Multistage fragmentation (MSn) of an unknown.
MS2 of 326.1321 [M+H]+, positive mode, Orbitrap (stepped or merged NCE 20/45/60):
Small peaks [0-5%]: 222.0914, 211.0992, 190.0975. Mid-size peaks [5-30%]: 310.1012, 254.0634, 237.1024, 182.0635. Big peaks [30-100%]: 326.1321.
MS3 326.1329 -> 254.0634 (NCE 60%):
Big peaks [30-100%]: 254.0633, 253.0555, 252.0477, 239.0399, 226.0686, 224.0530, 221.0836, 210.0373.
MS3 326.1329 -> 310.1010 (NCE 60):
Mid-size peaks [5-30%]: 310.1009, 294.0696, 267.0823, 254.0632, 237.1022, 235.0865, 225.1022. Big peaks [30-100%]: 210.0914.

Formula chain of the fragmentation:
C18H20N3OS+ -(CH4)-> C17H16N3OS+
{"formula": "C18H19N3OS", "smiles": "CNc1nc(-c2ccccc2)c(-c2ncc(C)c(OC)c2C)s1"}
